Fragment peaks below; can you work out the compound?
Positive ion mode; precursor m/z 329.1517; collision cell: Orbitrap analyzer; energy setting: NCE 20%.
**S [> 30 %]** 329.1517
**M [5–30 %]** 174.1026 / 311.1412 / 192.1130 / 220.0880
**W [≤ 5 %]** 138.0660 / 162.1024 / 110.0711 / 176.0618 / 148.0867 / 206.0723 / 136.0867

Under [M+H]+, neutral M equals 329.1517 - 1.0073 = 328.1444 Da.
Formula: C16H17FN6O, -1.1 ppm, RDBE 11 (one of 25 candidates at 5 ppm).
Observed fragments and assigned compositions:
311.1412 C16H16FN6+, loss of water (H2O)
220.0880 C11H11FN3O+, loss of C5H7N3
192.1130 C10H14N3O+, loss of C6H4FN3
174.1026 C10H12N3+, loss of C6H6FN3O
138.0660 C6H8N3O+, loss of C10H10FN3
Bond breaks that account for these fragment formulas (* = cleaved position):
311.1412 *C(CCC(*)c1nc(C2CC2)n[nH]1)CNc1ncc(C#N)cc1F
220.0880 *C1CCC(CNc2ncc(C#N)cc2F)O1
192.1130 *CC1CCC(c2nc(C3CC3)n[nH]2)O1
Our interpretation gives 6-({[(2R,5S)-5-(3-cyclopropyl-1H-1,2,4-triazol-5-yl)oxolan-2-yl]methyl}amino)-5-fluoropyridine-3-carbonitrile (C16H17FN6O): N#Cc1cnc(NCC2CCC(c3nc(C4CC4)n[nH]3)O2)c(F)c1
Spatial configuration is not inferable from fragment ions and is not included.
